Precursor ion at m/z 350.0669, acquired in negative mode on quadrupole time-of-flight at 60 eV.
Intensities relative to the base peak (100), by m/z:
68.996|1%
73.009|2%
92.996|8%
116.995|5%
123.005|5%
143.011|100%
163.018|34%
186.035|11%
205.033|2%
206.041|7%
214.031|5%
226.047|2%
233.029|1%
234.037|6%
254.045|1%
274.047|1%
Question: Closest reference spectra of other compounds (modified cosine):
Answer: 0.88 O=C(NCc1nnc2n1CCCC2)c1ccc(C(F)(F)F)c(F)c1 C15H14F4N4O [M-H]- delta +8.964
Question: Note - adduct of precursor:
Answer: [M-H]-
Question: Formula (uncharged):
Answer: C15H9F4N5O
Question: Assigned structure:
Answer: O=C(Nc1ccccc1-c1nn[nH]n1)c1cccc(C(F)(F)F)c1F
Question: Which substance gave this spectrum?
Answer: 2-fluoro-N-[2-(2H-1,2,3,4-tetrazol-5-yl)phenyl]-3-(trifluoromethyl)benzamide
